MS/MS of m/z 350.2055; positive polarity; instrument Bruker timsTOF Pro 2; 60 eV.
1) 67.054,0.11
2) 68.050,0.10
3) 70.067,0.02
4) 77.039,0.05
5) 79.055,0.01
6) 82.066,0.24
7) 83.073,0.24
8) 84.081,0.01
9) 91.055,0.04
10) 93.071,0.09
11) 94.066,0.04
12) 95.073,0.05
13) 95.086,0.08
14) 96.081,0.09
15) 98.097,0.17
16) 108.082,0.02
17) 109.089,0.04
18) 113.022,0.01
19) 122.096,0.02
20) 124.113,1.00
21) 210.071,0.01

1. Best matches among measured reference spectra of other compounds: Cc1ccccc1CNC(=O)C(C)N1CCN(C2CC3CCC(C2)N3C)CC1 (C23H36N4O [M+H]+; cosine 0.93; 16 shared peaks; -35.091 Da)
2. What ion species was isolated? [M+H]+
3. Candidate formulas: C16H26F3N3O2 (+1.5 ppm), C16H29F2N3OS (-4.9 ppm), C11H27N9O2S (-7.5 ppm); 29 CHNOPSFCl formulas within 10 ppm
4. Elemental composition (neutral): C16H26F3N3O2
5. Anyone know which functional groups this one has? amide; tertiary amine; piperidine; piperazine; pyrrolidine; trifluoromethyl
6. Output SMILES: CN1C2CCC1CC(N1CCN(C(=O)COCC(F)(F)F)CC1)C2
